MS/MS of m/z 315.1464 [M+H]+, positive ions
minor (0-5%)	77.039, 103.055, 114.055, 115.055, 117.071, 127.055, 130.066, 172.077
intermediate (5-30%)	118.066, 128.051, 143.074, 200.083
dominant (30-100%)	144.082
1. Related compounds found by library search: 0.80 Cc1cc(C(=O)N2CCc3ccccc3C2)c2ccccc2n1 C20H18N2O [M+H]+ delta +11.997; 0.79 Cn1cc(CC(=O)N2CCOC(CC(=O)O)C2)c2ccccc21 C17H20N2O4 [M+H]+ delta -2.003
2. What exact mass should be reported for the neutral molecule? 314.1379
3. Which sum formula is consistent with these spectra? C16H18N4O3
4. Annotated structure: Cc1c(CC(=O)N(CC(=O)O)C2CC2)nnn1-c1ccccc1
5. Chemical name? 2-[N-cyclopropyl-2-(5-methyl-1-phenyl-1H-1,2,3-triazol-4-yl)acetamido]acetic acid
6. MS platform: Bruker timsTOF Pro 2
7. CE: 40 eV
